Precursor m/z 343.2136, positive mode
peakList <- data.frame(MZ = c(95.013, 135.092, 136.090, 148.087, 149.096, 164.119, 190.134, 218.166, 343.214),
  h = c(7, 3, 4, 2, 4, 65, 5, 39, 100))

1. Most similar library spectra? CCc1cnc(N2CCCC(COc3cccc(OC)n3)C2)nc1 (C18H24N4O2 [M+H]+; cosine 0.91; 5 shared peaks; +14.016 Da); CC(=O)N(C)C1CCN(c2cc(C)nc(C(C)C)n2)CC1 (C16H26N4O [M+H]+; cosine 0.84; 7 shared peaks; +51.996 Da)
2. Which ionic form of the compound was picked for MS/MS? [M+H]+
3. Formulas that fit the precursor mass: C13H32Cl2N6 (-0.7 ppm), C19H26N4O2 (+2.2 ppm), C19H34OS2 (+3.6 ppm), C16H32F2O3S (+6.7 ppm), C16H27F5N2 (-9.1 ppm); 33 CHNOPSFCl formulas within 10 ppm
4. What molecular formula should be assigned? C19H26N4O2
5. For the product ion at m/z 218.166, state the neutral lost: C6H7NO2
6. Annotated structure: Cc1cc(N2CCC(N(C)C(=O)c3ccco3)CC2)nc(C(C)C)n1
7. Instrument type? Bruker timsTOF Pro 2
8. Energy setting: stepped 20/40/60 eV
9. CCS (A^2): 190.6
